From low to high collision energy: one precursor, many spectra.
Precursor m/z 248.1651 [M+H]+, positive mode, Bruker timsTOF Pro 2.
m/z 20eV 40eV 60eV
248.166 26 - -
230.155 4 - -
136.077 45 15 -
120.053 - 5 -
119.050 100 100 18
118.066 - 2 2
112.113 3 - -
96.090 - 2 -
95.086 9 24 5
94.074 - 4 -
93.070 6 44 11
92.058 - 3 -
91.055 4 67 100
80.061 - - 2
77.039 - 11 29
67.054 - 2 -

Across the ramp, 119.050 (C8H7O+) is the base peak at the low end and 91.055 (C7H7+) at the high end.
1. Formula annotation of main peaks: 136.077 C8H10NO+, 119.050 C8H7O+, 95.086 C7H11+, 93.070 C7H9+, 91.055 C7H7+, 77.039 C6H5+
2. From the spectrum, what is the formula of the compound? C15H21NO2
3. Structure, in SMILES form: Cc1ccc(C(=O)NC2CCC(CO)CC2)cc1
